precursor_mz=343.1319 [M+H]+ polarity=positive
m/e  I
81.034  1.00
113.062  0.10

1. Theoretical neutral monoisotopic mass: 342.1249
2. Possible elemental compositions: C15H22N2O5S (-0.9 ppm), C16H23O6P (+4.1 ppm), C19H14N6O (+5.0 ppm), C12H24Cl2N4O3 (+6.1 ppm), C11H22N2O10 (-8.2 ppm); 74 CHNOPSFCl formulas within 10 ppm
3. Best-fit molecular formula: C15H22N2O5S
4. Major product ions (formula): 81.034 C5H5O+
5. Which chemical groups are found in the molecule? amide; sulfonamide; furan
6. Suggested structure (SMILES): O=C(C1CCOCC1)N1CC(CS(=O)(=O)NCc2ccco2)C1
7. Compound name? N-[(furan-2-yl)methyl]-1-[1-(oxane-4-carbonyl)azetidin-3-yl]methanesulfonamide
8. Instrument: Bruker timsTOF Pro 2
9. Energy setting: 40 eV
10. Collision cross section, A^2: 241.6
